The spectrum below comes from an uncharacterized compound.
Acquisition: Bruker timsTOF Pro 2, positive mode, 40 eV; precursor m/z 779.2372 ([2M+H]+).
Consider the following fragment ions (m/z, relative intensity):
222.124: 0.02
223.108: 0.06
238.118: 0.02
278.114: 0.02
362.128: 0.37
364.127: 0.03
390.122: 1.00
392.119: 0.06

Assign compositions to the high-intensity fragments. 390.122 C19H21ClN3O4+; 223.108 C11H15N2O3+. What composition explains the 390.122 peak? C19H21ClN3O4+. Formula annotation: C19H20ClN3O4. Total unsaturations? 11. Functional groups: amide; lactam; benzene ring; piperazine; aryl chloride. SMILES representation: n1c(C(=O)N2CCNC(=O)C2c2ccccc2Cl)coc1C1CCOCC1.
